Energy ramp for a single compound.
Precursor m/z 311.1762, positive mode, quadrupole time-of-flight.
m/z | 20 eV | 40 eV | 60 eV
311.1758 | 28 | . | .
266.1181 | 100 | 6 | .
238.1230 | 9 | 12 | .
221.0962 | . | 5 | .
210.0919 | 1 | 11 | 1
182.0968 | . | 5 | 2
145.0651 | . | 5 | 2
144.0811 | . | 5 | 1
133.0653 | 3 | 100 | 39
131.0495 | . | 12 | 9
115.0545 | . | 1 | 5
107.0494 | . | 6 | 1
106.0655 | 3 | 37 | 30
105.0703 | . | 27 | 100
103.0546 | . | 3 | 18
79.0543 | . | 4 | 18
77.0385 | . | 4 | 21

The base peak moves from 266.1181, C17H16NO2+, at the lowest energy to 105.0703, C8H9+, at the highest.
How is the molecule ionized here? [M+H]+. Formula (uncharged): C19H22N2O2. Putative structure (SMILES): C(C)NCc1ccccc1NC(=O)C1CCOc2ccccc21.
